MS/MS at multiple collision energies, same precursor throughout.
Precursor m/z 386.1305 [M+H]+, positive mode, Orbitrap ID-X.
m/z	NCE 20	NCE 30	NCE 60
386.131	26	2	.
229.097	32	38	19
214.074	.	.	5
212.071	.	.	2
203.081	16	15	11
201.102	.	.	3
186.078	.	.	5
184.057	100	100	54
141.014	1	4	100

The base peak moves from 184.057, C9H8F2NO+, at the lowest energy to 141.014, C7H3F2O+, at the highest.
Fragments: 229.097 C13H13N2O2+, 203.081 C11H11N2O2+, 184.057 C9H8F2NO+, 141.014 C7H3F2O+
Formula: C20H17F2N3O3
Smiles: COc1ccc(-c2ccc(=O)n(CCNC(=O)c3c(F)cccc3F)n2)cc1
